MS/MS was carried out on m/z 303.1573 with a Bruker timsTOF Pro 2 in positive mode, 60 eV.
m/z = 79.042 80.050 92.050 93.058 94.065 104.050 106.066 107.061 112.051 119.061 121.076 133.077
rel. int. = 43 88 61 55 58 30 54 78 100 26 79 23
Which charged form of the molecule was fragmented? [M+H]+. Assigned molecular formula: C14H18N6O2. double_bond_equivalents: 9. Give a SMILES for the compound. Cn1cnn(CC(=O)N2CCNCC2c2ccncc2)c1=O.
